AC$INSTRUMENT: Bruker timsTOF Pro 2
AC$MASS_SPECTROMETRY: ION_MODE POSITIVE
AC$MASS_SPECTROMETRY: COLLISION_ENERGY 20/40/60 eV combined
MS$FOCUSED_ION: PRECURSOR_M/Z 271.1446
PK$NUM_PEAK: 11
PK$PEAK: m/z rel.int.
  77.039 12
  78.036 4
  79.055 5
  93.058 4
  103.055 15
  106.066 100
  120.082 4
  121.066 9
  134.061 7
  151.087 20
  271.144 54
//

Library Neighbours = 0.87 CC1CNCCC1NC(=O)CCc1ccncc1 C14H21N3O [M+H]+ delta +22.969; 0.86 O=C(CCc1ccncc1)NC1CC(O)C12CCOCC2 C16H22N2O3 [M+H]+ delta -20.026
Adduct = [M+H]+
Formula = C16H18N2O2
Diagnostic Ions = 77.039 = phenyl
Smiles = O=C(CCc1ccncc1)NC(CO)c1ccccc1
Name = N-(2-hydroxy-1-phenylethyl)-3-(pyridin-4-yl)propanamide
